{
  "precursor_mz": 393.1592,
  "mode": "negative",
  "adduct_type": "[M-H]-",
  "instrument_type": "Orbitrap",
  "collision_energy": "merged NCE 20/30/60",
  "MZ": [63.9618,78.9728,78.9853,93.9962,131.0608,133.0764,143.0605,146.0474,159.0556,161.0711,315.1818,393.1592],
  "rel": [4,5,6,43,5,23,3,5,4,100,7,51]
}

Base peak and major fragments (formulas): 161.0711 C9H9N2O-; 133.0764 C8H9N2-; 93.9962 CH4NO2S-. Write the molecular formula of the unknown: C18H26N4O4S. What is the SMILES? Cc1nn(CCNC(=O)C2CCN(S(C)(=O)=O)CC2)c(C)c1-c1ccco1.
